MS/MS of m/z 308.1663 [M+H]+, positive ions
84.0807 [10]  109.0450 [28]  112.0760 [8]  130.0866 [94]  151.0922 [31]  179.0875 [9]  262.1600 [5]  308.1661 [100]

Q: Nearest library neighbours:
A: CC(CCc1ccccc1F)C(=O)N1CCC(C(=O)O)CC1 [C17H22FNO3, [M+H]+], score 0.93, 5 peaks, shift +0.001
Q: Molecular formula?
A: C17H22FNO3
Q: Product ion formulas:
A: 262.1600 C16H21FNO+, 179.0875 C11H12FO+, 151.0922 C10H12F+, 130.0866 C6H12NO2+, 112.0760 C6H10NO+, 109.0450 C7H6F+, 84.0807 C5H10N+
Q: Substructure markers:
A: 109.0450 = fluorobenzyl
Q: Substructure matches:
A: carboxylic acid; amide; benzene ring; pyrrolidine; aryl fluoride
Q: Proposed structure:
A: C1(C)(C(=O)O)CCN(C(=O)C(C)CCc2ccccc2F)C1
Q: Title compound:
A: 1-[4-(2-fluorophenyl)-2-methylbutanoyl]-3-methylpyrrolidine-3-carboxylic acid
Q: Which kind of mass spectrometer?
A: Bruker timsTOF Pro 2
Q: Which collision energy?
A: 20 eV
Q: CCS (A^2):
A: 166.6
